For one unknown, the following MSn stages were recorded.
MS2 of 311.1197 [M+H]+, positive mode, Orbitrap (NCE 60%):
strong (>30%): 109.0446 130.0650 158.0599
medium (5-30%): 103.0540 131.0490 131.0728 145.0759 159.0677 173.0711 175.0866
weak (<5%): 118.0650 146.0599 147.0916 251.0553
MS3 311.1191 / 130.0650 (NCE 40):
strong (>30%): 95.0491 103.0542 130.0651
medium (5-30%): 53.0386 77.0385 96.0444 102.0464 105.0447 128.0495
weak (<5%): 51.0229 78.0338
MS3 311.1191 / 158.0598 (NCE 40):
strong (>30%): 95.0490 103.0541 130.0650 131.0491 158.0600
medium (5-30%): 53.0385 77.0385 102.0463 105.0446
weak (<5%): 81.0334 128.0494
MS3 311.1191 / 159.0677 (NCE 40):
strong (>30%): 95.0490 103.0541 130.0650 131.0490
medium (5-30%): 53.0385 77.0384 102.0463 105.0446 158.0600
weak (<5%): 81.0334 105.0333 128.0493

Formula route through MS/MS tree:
C18H16FN2O2+, minus C9H8FNO2 gives C9H8N+
C18H16FN2O2+, minus C8H8FNO gives C10H8NO+
C18H16FN2O2+, minus C8H7FNO gives C10H9NO+
Question: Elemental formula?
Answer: C18H15FN2O2
Question: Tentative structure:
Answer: O=C(Cc1ccc(F)cc1)NCc1ccc(-c2ccoc2)nc1
